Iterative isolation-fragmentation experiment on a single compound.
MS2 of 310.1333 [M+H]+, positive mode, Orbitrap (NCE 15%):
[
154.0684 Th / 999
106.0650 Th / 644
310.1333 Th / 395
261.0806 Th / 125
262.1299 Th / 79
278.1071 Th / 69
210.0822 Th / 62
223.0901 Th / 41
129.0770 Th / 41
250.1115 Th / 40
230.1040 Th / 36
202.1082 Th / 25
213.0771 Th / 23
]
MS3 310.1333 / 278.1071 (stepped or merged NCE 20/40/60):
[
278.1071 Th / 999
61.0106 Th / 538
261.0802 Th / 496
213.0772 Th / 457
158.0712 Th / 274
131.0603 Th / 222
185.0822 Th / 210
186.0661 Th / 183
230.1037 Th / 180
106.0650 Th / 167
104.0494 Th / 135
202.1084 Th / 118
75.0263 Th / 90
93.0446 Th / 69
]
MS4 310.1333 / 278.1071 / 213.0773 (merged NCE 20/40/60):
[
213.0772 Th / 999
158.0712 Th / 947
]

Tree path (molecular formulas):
C13H20N5O2S+, minus CH4O gives C12H16N5OS+, minus CH7NS gives C11H9N4O+
Formula: C13H19N5O2S
Smiles: COCc1nc(NC(=O)C(CCSC)n2cccc2)n[nH]1
